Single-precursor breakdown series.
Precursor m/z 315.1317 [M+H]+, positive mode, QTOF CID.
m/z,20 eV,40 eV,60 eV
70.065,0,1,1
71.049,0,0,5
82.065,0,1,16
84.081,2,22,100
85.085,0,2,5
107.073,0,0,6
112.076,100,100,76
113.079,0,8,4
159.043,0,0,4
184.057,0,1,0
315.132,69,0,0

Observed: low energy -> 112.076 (C6H10NO+) base peak; high energy -> 84.081 (C5H10N+) base peak.
fragments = 112.076 C6H10NO+, 84.081 C5H10N+, 82.065 C5H8N+
formula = C15H17F3N2O2
smiles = Cc1c(NC(=O)C2CCCC(=O)N2C)cccc1C(F)(F)F
